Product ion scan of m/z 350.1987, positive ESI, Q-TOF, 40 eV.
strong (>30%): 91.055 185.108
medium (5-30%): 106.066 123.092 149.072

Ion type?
[M+H]+
Formula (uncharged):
C20H23N5O
Molecular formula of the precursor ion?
C20H24N5O+
What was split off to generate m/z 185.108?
C8H11N3O
Identify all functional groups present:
urea, benzene ring, pyridine, pyrazole
Output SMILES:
Cc1cccc(CNC(=O)NC(C)c2cnn(Cc3ccccc3)c2)n1
